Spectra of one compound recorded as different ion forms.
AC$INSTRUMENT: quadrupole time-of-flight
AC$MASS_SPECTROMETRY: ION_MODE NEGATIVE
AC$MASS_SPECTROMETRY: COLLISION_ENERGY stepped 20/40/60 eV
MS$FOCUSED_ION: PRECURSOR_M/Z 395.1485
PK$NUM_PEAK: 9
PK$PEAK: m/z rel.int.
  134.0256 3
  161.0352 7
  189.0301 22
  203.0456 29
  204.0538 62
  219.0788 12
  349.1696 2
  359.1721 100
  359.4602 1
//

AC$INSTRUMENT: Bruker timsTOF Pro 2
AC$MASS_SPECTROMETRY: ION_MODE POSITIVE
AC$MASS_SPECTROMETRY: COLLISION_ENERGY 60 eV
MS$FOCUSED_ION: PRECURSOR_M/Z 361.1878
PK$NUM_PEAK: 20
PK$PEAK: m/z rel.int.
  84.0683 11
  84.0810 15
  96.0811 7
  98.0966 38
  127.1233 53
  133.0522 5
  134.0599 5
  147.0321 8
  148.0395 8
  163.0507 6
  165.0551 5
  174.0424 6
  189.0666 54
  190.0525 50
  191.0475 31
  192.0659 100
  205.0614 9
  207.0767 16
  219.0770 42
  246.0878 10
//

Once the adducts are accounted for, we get 360.1791 from 395.1485 as [M+Cl]-; 360.1805 from 361.1878 as [M+H]+.
- Which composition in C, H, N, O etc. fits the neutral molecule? C18H24N4O4
- Main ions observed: from the [M+H]+ precursor, 219.0770 C11H11N2O3+; 207.0767 C10H11N2O3+; 189.0666 C10H9N2O2+; 127.1233 C7H15N2+; 98.0966 C6H12N+
- Candidate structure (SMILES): c1c(OC)c(OC)cc2nc(CN3CCNC(=O)C3C(C)C)[nH]c(=O)c12
- So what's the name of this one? 6,7-dimethoxy-2-{[3-oxo-2-(propan-2-yl)piperazin-1-yl]methyl}-3,4-dihydroquinazolin-4-one
